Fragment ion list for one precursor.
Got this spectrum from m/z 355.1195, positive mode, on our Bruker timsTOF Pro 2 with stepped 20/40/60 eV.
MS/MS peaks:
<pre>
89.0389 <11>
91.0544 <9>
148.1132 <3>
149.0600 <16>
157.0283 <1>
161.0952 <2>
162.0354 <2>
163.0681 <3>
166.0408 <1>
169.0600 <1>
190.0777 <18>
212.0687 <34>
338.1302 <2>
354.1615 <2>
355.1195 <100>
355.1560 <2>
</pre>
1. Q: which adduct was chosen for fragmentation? [M+Na]+
2. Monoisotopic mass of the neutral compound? 332.1307
3. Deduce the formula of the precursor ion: C16H20N4NaO2S+
4. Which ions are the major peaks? 212.0687 C11H11NNaO2+, 91.0544 C7H7+, 89.0389 C7H5+
5. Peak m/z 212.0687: C11H11NNaO2+
6. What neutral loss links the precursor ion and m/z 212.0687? C5H9N3S
7. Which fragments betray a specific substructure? 91.0544 = benzyl/tropylium
8. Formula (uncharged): C16H20N4O2S
9. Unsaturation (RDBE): 9
10. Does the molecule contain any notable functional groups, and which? amide; benzene ring
11. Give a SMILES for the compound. CCC(=O)NC(C(=O)Nc1nnc(C(C)C)s1)c1ccccc1
12. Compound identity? N-[phenyl({[5-(propan-2-yl)-1,3,4-thiadiazol-2-yl]carbamoyl})methyl]propanamide
